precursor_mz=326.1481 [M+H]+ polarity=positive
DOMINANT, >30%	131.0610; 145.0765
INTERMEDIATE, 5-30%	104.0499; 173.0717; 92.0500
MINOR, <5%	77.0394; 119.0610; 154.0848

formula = C16H18F3N3O
smiles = C1CCC(C(F)(F)F)CN1C(=O)CCc1nc2ccccc2[nH]1
instrument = Bruker timsTOF Pro 2
collision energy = 60 eV
ccs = 171.7
